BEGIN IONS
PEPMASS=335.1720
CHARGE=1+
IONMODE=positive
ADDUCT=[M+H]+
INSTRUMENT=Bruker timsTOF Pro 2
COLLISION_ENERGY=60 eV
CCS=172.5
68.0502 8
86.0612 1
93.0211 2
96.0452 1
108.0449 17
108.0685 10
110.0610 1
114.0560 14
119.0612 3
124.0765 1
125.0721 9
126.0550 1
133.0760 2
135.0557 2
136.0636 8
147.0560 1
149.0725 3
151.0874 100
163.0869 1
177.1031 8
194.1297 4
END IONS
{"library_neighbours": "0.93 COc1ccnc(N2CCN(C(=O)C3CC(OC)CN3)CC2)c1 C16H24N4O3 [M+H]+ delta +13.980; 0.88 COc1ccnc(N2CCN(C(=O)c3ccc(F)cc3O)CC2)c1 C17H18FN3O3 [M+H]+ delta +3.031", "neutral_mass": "334.1641", "formula": "C16H22N4O4", "precursor_ion": "C16H23N4O4+", "fragments": "151.0874 C8H11N2O+; 114.0560 C5H8NO2+; 108.0449 C6H6NO+", "smiles": "COc1ccnc(N2CCN(C(=O)C3CCC(C(=O)O)N3)CC2)c1"}
